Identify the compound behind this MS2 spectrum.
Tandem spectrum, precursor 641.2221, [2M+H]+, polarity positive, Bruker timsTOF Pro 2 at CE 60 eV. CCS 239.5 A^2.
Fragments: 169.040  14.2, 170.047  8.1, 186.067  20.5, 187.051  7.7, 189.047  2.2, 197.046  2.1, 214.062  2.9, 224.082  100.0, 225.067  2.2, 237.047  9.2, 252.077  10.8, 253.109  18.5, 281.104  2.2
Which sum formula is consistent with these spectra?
C15H14F2N4O2
Output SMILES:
C(#N)C(C)CNC(=O)c1c[nH]nc1-c1cccc(OC(F)F)c1
